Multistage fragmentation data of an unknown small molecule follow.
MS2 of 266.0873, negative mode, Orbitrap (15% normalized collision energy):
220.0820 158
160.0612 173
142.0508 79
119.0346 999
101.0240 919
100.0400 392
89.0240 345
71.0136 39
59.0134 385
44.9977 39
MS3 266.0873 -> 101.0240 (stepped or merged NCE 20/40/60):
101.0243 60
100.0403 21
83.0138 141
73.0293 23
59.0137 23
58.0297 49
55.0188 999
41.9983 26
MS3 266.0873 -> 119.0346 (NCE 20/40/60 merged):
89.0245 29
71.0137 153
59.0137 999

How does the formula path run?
C9H16NO8- -(C5H11NO5)-> C4H5O3-
C9H16NO8- -(C5H9NO4)-> C4H7O4-
adduct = [M+HCOO]-
formula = C8H15NO6
class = Carbohydrates and carbohydrate conjugates
np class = Carbohydrates / Aminosugars and aminoglycosides / Aminosugars
smiles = O=C(C)NC1C(O)OC(CO)C(O)C1O
reported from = Homo sapiens, Escherichia coli, Caenorhabditis elegans
